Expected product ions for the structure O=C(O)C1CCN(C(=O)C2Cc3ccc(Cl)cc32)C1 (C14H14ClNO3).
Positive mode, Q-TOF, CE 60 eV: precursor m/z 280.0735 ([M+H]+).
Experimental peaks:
Ion m/z   height
77.0398   41
101.0399  26
102.0473  48
103.0552  100
104.0623  61
130.0663  45
131.0738  22
137.0163  22
139.0314  85
144.0824  20
151.0198  21
164.0259  19
CCS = 163.0
